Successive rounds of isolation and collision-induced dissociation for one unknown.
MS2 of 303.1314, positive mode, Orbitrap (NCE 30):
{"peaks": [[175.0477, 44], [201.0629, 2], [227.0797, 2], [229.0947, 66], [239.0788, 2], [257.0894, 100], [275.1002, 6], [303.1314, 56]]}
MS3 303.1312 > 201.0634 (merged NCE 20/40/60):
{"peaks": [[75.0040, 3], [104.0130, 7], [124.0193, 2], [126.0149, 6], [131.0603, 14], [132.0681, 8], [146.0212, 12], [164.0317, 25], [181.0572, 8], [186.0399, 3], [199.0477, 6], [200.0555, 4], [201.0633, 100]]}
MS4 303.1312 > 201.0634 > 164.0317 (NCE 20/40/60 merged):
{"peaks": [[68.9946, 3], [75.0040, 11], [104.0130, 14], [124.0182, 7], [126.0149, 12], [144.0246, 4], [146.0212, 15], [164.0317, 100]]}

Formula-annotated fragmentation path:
C14H18F3N2O2+ -(C5H10O2)-> C9H8F3N2+ -(FH4N)-> C9H4F2N+
Question: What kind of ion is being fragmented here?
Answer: [M+H]+
Question: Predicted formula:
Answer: C14H17F3N2O2
Question: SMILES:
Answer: CCOC(=O)C1CCN(c2ccc(C(F)(F)F)cn2)CC1
